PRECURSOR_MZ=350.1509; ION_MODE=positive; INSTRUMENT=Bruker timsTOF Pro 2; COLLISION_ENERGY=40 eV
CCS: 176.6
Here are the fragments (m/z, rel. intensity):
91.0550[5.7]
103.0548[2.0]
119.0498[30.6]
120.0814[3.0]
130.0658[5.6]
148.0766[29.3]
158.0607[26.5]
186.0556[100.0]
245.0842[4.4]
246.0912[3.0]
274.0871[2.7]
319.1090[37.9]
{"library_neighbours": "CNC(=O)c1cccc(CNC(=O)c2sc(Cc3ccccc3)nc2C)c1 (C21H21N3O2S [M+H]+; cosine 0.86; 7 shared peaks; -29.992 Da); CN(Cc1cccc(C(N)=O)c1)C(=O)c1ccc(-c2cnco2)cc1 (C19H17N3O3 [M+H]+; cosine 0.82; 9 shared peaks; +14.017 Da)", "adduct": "[M+H]+", "formula": "C20H19N3O3", "fragments": "319.1090 C19H15N2O3+, 186.0556 C11H8NO2+, 158.0607 C10H8NO+, 148.0766 C9H10NO+, 130.0658 C9H8N+, 120.0814 C8H10N+, 119.0498 C8H7O+, 91.0550 C7H7+", "smiles": "CNC(=O)c1cccc(CNC(=O)c2ccc(-c3ccco3)nc2C)c1"}
